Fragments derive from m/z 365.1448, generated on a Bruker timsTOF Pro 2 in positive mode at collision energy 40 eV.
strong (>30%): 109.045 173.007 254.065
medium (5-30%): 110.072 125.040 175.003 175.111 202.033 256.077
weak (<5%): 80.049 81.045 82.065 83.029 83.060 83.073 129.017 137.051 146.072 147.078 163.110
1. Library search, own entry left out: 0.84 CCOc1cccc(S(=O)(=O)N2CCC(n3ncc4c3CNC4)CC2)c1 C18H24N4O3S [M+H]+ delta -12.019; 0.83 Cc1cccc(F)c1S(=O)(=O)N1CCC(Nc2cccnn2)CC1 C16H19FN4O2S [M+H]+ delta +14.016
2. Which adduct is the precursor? [M+H]+
3. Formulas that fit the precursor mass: C10H21N8O5P (+0.7 ppm), C17H21FN4O2S (+1.6 ppm), C13H21FN4O7 (-5.2 ppm), C15H25ClN2O6 (-7.1 ppm); 100 CHNOPSFCl formulas within 10 ppm
4. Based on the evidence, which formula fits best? C17H21FN4O2S
5. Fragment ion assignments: 254.065 C12H13FNO2S+, 173.007 C7H6FO2S+, 109.045 C7H6F+
6. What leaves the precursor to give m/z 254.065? C5H9N3
7. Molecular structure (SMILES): Cc1cccc(S(=O)(=O)N2CCC(n3ncc4c3CNC4)CC2)c1F
